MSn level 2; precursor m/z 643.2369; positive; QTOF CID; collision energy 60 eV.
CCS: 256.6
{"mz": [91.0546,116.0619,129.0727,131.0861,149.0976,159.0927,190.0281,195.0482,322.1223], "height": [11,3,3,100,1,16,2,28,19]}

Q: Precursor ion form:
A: [2M+H]+
Q: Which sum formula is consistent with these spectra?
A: C15H19N3O3S
Q: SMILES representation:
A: CC(C)c1nnc(NS(=O)(=O)c2ccc3c(c2)CCCC3)o1
